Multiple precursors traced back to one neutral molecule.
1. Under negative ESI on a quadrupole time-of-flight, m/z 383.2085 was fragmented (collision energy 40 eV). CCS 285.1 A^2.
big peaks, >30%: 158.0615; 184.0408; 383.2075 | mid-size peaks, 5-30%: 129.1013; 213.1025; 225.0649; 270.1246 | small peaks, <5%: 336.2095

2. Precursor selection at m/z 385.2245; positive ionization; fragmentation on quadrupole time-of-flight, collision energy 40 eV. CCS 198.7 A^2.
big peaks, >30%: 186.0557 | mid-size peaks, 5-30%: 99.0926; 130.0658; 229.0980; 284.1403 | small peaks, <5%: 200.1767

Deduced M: 384.2158 from 383.2085 as [M-H]-; 384.2172 from 385.2245 as [M+H]+.
{"formula": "C21H28N4O3", "fragments": "from the [M+H]+ precursor, 284.1403 C16H18N3O2+, 229.0980 C13H13N2O2+, 186.0557 C11H8NO2+, 130.0658 C9H8N+, 99.0926 C5H11N2+", "smiles": "CCC(C)NC(=O)CN1CCN(C(=O)c2c(O)nc3ccccc3c2C)CC1"}
